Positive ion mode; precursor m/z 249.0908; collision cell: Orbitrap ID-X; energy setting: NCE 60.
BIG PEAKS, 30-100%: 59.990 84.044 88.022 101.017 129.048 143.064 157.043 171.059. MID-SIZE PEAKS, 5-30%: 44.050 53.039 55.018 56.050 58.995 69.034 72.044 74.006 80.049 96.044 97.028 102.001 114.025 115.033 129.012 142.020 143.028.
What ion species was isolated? [M+H]+. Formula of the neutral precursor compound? C9H16N2O4S. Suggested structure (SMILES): C12OC(CO)C(O)C(O)C1N=C(NCC)S2. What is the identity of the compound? 2-(Ethylamino)-5-(hydroxymethyl)-5,6,7,7a-tetrahydro-3aH-pyrano[3,2-d][1,3]thiazole-6,7-diol.
